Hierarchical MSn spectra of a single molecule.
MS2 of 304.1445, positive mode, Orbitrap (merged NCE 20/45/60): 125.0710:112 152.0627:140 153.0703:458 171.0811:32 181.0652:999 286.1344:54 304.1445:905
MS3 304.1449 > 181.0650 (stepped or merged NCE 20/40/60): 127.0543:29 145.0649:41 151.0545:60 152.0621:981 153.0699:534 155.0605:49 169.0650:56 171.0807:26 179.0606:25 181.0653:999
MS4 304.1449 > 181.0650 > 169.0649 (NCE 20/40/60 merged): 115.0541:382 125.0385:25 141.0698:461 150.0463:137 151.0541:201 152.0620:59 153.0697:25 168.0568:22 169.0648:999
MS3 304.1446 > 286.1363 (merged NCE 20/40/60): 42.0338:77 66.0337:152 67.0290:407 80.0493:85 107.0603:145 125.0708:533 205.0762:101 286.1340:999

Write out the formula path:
C19H18N3O+ -(C6H9N3)-> C13H9O+ -(C)-> C12H9O+
1. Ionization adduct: [M+H]+
2. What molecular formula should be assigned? C19H17N3O
3. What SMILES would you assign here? Cc1cc(C)nc(NC(=O)c2ccc(-c3ccccc3)cc2)n1
